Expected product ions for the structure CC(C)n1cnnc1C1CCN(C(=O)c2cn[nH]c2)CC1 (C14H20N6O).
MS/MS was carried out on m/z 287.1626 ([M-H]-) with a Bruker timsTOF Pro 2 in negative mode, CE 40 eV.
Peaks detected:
(287.1638,999)
(151.0992,723)
(203.0939,719)
(94.0175,110)
(122.0354,54)
(259.1569,53)
(176.0834,52)
(149.0833,40)
CCS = 169.1
